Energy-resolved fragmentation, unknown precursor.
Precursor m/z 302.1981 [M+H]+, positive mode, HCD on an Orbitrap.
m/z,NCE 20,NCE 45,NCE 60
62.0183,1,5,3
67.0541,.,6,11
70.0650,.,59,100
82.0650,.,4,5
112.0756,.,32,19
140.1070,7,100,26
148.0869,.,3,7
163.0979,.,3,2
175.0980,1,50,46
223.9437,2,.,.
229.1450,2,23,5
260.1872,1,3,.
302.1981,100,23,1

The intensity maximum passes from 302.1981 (C16H24N5O+) at low energy to 70.0650 (C4H8N+) at high energy.
{"formula": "C16H23N5O", "smiles": "CC(=O)N(C)C1CCN(c2cc(C)nc3cc(C)nn23)CC1"}
